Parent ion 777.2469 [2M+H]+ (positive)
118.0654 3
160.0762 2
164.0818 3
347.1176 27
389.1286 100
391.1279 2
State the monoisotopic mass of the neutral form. 388.1205
Formula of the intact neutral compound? C18H20N4O4S
Which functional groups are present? amide, sulfonamide, benzene ring, pyrimidine
Can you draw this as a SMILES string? CC(=O)N1CCc2ccc(S(=O)(=O)N3CCc4c(ncn(C)c4=O)C3)cc21
Which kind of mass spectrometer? Bruker timsTOF Pro 2
Collision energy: stepped 20/40/60 eV
CCS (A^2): 255.9
